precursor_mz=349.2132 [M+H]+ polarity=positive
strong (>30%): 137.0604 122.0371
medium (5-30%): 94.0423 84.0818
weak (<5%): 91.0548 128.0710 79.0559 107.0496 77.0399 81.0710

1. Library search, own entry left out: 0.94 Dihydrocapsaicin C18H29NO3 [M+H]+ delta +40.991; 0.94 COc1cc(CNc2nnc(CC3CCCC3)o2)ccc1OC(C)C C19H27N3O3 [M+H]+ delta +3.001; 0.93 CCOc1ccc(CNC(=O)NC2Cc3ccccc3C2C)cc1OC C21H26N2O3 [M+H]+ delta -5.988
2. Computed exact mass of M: 348.2049
3. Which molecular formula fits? C19H28N2O4
4. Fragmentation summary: 137.0604 C8H9O2+, 122.0371 C7H6O2+, 94.0423 C6H6O+, 84.0818 C5H10N+
5. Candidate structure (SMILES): COc1ccc(CNC(=O)N2CCCC(O)C2)cc1OC1CCCC1
6. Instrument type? Bruker timsTOF Pro 2
7. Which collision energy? 60 eV
8. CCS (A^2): 189.5
